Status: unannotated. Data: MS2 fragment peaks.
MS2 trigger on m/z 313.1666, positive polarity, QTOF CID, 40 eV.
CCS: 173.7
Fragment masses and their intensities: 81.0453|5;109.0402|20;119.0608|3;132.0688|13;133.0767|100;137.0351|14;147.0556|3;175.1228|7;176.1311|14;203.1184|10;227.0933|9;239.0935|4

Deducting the [M+H]+ adduct from the precursor gives 313.1666 - 1.0073 = 312.1593 Da.
Candidate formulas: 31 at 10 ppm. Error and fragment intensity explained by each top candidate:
C14H21FN4O3 -1.4 ppm, 94%
C17H20N4O2 +2.2 ppm, 100%
C15H25N2O3P -3.1 ppm, 94%
C14H24N4O2S -8.6 ppm, 94%
Looks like C17H20N4O2 is the answer: fragments fit, +2.2 ppm, RDBE 10.
Peak-by-peak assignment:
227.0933 C12H11N4O+, loss of C5H10O
203.1184 C12H15N2O+, loss of C5H6N2O
176.1311 C11H16N2+, loss of C6H5N2O2
175.1228 C11H15N2+, loss of C6H6N2O2
137.0351 C6H5N2O2+, loss of C11H16N2
133.0767 C8H9N2+, loss of C9H12N2O2
132.0688 C8H8N2+, loss of C9H13N2O2
109.0402 C5H5N2O+, loss of C12H16N2O
81.0453 C4H5N2+, loss of C13H16N2O2
Assign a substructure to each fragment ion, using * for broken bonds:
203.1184 *C(=O)N1CC(C(C)C)Nc2ccccc21
176.1311 *N1CC(C(C)C)Nc2ccccc21
175.1228 *N1CC(C(C)C)Nc2ccccc21
137.0351 *C(=O)c1ccc(OC)nn1
What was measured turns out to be COc1ccc(C(=O)N2CC(C(C)C)Nc3ccccc32)nn1, i.e. C17H20N4O2.
